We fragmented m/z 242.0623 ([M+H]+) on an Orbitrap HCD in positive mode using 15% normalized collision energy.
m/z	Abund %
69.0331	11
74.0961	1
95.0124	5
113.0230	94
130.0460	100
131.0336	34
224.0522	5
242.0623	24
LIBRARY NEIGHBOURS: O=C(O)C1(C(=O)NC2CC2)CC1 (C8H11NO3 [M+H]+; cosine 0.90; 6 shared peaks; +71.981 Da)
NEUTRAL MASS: 241.0550
FORMULA: C11H9F2NO3
FRAGMENTS: 130.0460 C6H6F2N+, 113.0230 C5H5O3+, 69.0331 C4H5O+
GROUPS: carboxylic acid, amide, benzene ring, aryl fluoride
SMILES: O=C(O)C1(C(=O)Nc2c(F)cccc2F)CC1
